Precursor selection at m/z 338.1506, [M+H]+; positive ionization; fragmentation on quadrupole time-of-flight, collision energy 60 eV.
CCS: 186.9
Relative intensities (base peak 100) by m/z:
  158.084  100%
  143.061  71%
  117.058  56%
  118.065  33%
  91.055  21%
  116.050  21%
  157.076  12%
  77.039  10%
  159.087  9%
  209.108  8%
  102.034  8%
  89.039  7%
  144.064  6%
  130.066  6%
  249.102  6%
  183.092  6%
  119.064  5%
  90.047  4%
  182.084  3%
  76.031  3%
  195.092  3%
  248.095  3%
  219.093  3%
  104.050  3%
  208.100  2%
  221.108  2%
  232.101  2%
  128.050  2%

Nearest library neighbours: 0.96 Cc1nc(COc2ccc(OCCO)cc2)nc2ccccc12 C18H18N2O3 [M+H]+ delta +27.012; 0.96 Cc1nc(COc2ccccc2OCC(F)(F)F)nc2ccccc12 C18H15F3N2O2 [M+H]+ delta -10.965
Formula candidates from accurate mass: C19H19N3O3 (+2.0 ppm), C9H17F6N7 (-4.9 ppm), C14H19F4N3O2 (+5.9 ppm), C9H20ClF4N7 (+8.4 ppm), C15H15N9O (+10.0 ppm); 49 CHNOPSFCl formulas within 10 ppm
State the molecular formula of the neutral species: C19H19N3O3
Assigned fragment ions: 158.084 C10H10N2+; 143.061 C9H7N2+; 118.065 C8H8N+; 117.058 C8H7N+; 91.055 C7H7+
Class-specific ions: 77.039 = phenyl
Structure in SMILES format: CNC(=O)COc1ccc(OCc2nc(C)c3ccccc3n2)cc1
